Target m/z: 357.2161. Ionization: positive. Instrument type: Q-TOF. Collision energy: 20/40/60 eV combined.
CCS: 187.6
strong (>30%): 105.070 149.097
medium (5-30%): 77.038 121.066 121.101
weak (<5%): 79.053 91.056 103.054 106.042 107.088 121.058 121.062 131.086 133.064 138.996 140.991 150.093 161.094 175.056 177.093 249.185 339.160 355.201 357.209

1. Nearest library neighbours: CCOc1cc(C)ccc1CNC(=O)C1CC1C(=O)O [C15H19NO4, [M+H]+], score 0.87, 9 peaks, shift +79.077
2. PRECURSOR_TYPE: [M+Na]+
3. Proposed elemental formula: C19H30N2O3
4. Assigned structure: CCOc1cc(C)ccc1CNC(=O)N(C)C1CCC(CO)CC1
5. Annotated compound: 3-[(2-ethoxy-4-methylphenyl)methyl]-1-[4-(hydroxymethyl)cyclohexyl]-1-methylurea
